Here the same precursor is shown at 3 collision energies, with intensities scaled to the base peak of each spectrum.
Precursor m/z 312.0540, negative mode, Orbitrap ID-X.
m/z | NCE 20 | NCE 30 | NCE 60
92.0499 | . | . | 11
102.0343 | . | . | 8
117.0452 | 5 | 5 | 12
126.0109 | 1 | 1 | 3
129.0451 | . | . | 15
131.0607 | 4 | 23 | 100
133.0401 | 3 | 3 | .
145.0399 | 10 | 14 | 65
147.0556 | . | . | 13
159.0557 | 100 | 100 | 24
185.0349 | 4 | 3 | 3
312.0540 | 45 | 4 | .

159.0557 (C9H7N2O-) dominates at low energy and 131.0607 (C8H7N2-) at high energy.
adduct	[M-H]-
fragments	159.0557 C9H7N2O-, 147.0556 C8H7N2O-, 145.0399 C8H5N2O-, 131.0607 C8H7N2-, 129.0451 C8H5N2-, 117.0452 C7H5N2-, 92.0499 C6H6N-
formula	C16H12ClN3O2
smiles	O=C(Cn1c(=O)cnc2ccccc21)Nc1ccc(Cl)cc1
name	N-(4-chlorophenyl)-2-(2-oxo-1(2H)-quinoxalinyl)acetamide
